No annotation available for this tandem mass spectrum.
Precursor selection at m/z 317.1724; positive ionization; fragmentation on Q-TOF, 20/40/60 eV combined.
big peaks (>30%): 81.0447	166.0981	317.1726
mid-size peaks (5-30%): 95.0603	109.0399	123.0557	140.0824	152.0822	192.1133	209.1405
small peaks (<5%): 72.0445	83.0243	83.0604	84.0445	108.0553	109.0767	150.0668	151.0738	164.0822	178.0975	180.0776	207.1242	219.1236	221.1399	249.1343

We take [M+H]+, so the intact neutral weighs 317.1724 - 1.0073 = 316.1651 Da.
Formula: C15H20N6O2, +1.1 ppm, RDBE 9 (one of 31 candidates at 10 ppm).
Going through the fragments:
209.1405 C10H17N4O+, loss of C5H4N2O
192.1133 C10H14N3O+, loss of C5H7N3O
166.0981 C8H12N3O+, loss of C7H9N3O
152.0822 C7H10N3O+, loss of C8H11N3O
140.0824 C6H10N3O+, loss of C9H11N3O
123.0557 C6H7N2O+, loss of C9H14N4O
109.0399 C5H5N2O+, loss of C10H16N4O
95.0603 C5H7N2+, loss of C10H14N4O2
81.0447 C4H5N2+, loss of C11H16N4O2
Observed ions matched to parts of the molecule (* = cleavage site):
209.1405 *N1CCN(c2nc(C)cc(OC)n2)CC1
192.1133 *CCN(CC*)c1nc(C)cc(OC)n1
123.0557 *c1nc(C)cc(OC)n1
109.0399 *C(=O)Cn1cccn1
Correct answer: COc1cc(C)nc(N2CCN(C(=O)Cn3cccn3)CC2)n1 with formula C15H20N6O2
Exact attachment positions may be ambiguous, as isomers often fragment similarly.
